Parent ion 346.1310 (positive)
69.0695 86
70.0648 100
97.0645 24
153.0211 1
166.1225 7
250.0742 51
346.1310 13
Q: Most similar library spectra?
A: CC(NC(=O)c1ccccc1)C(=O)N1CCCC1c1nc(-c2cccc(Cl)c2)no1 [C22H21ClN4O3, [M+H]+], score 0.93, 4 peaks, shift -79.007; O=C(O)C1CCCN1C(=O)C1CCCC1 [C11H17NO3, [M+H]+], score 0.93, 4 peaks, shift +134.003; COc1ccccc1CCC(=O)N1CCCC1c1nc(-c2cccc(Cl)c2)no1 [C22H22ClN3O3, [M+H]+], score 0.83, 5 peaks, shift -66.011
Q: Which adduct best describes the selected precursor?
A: [M+H]+
Q: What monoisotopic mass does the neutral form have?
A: 345.1244
Q: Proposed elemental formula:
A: C18H20ClN3O2
Q: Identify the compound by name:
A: 3-(3-CHLOROPHENYL)-5-(1-CYCLOPENTANECARBONYLPYRROLIDIN-2-YL)-1,2,4-OXADIAZOLE
Q: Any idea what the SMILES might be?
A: O=C(C1CCCC1)N1CCCC1c1nc(-c2cccc(Cl)c2)no1
Q: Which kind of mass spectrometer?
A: Orbitrap ID-X, MSn scans merged into one pseudo-MS2
Q: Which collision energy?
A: NCE 20/30/40/60 merged
